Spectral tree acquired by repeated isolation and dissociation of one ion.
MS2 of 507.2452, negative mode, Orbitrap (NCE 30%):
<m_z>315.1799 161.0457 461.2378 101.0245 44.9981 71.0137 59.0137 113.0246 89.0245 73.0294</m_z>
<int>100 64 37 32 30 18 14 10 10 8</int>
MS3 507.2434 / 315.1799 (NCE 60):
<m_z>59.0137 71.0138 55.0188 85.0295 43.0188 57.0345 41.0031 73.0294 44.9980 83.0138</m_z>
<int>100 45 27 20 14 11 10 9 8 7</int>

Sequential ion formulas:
C23H39O12-, minus C7H12O6 gives C16H27O6-
adduct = [M+HCOO]-
formula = C22H38O10
class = Carbohydrates and carbohydrate conjugates
smiles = CC1=CCC(C(C)(C)OC2OC(COC3OC(C)C(O)C(O)C3O)C(O)C(O)C2O)CC1
